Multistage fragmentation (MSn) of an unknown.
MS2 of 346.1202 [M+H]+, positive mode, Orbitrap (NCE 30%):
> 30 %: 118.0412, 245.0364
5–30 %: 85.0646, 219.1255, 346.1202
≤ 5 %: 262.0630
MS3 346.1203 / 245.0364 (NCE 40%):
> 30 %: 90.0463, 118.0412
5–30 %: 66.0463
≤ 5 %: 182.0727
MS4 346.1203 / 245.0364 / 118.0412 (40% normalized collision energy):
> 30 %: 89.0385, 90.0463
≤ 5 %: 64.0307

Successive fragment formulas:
C19H21ClNO3+, minus C5H11NO gives C14H10ClO2+, minus C6H4ClO gives C8H6O+
Question: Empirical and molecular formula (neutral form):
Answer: C19H20ClNO3
Question: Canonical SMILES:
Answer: O=C(NCC1CCCO1)c1ccc(COc2ccc(Cl)cc2)cc1
